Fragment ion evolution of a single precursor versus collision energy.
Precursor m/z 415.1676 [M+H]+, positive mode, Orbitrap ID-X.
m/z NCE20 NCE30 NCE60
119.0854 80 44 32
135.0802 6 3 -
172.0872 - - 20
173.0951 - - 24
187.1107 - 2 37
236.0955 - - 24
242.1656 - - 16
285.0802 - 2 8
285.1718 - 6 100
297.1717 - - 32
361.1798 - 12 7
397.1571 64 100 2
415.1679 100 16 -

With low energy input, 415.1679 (C19H29Cl2N4O2+) is the prominent product ion; with high energy input, 285.1718 (C16H21N4O+) is.
Question: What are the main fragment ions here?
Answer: 397.1571 C19H27Cl2N4O+, 361.1798 C19H26ClN4O+, 297.1717 C17H21N4O+, 285.1718 C16H21N4O+, 242.1656 C15H20N3+, 236.0955 C12H15ClN3+, 172.0872 C10H10N3+
Question: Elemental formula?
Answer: C19H28Cl2N4O2
Question: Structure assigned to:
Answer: Tinostamustine
Question: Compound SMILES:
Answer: Cn1c(CCCCCCC(=O)NO)nc2cc(N(CCCl)CCCl)ccc21
